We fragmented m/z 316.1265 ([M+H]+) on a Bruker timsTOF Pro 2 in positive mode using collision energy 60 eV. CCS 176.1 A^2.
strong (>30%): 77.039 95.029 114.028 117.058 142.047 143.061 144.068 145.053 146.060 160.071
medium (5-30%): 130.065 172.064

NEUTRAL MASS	315.1183
PRECURSOR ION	C17H16F2N3O+
FRAGMENTS	143.061 C9H7N2+, 142.047 C7H6F2N+, 95.029 C6H4F+
DIAGNOSTIC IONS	77.039 = phenyl
FORMULA	C17H15F2N3O
RDBE	11
GROUPS	methoxy, aniline nitrogen, benzene ring, pyrazole, aryl fluoride
SMILES	c1ccc(F)c(F)c1NCc1c[nH]nc1-c1ccc(OC)cc1
